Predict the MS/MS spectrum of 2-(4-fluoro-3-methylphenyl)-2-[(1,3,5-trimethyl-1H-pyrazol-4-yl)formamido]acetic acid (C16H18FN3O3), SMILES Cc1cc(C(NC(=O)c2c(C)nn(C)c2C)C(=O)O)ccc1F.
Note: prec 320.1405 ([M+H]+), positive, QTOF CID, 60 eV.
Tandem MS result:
137.0711[727] <C7H9N2O+>; 135.0556[166] <C7H7N2O+>; 123.0601[318] <C8H8F+>; 122.0476[282] <C6H6N2O+>; 111.0920[1000] <C6H11N2+>; 111.0607[570] <C7H8F+>; 110.0839[308] <C6H10N2+>; 109.0763[253] <C6H9N2+>; 109.0450[974] <C7H6F+>; 96.0417[170]; 95.0290[142] <C6H4F+>; 91.0545[178] <C7H7+>; 80.0493[161] <C5H6N+>; 77.0383[126] <C6H5+>; 70.0649[146]; 68.0492[121]
CCS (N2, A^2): 182.5
